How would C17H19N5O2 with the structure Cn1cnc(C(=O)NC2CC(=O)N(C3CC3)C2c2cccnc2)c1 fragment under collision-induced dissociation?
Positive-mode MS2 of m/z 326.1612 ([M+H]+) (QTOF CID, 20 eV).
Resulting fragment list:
strong (>30%): 201.103 326.162 126.067 109.040
medium (5-30%): 173.108 269.104 166.098
weak (<5%): 118.066
